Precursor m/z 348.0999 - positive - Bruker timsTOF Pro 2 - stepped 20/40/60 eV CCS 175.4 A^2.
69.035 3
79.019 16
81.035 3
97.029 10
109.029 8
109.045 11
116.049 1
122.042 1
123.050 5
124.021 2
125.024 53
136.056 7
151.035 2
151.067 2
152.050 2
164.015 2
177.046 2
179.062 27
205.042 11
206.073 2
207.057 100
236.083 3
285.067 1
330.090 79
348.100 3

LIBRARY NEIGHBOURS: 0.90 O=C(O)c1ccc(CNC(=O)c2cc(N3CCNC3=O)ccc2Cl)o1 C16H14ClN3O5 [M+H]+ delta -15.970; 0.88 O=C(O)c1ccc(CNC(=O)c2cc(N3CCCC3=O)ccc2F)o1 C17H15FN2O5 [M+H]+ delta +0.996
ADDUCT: [M+H]+
CANDIDATE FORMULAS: C16H14FN3O5 (+2.5 ppm), C12H19ClN5O3P (+3.5 ppm), C12H13N9O2S (+3.8 ppm), C14H22ClN3OS2 (+9.6 ppm); 88 CHNOPSFCl formulas within 10 ppm
FORMULA: C16H14FN3O5
DIAGNOSTIC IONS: 109.045 = fluorobenzyl
SMILES: O=C(O)c1ccc(CNC(=O)c2cc(N3CCNC3=O)ccc2F)o1
